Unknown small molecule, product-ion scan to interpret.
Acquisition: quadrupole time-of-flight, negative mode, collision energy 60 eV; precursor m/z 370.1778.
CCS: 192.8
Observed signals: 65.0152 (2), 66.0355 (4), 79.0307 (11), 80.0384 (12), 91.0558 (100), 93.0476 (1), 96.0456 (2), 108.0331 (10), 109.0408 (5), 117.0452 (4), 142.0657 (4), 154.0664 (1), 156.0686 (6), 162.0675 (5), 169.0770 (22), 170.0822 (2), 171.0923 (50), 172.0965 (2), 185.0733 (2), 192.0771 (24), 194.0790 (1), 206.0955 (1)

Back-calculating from [M-H]-, 370.1778 + 1.0073 yields a neutral mass of 371.1851 Da.
Of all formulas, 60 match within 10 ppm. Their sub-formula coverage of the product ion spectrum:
C13H25N9O2S -0.3 ppm, 100%
C20H25N3O4 +1.5 ppm, 100%
C18H27F2N3OS +2.1 ppm, 100%
C14H26N7O3P +4.3 ppm, 100%
C13H22FN9O3 +5.7 ppm, 100%
Parsimony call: C20H25N3O4 (+1.5 ppm, RDBE 10) beats C13H25N9O2S, which covers the fragments equally but needs more heteroatom kinds.
Identify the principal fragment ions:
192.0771 C9H10N3O2-, loss of C11H14O2
171.0923 C11H11N2-, loss of C9H13NO4
169.0770 C11H9N2-, loss of C9H15NO4
162.0675 C8H8N3O-, loss of C12H16O3
156.0686 C7H10NO3-, loss of C13H14N2O
108.0331 C5H4N2O-, loss of C15H20NO3
91.0558 C7H7-, loss of C13H17N3O4
80.0384 C4H4N2-, loss of C16H20NO4
79.0307 C4H3N2-, loss of C16H21NO4
Formula C20H25N3O4 - structure Cc1c(C(=O)N(CCC(=O)O)C2CCOCC2)cnn1Cc1ccccc1.
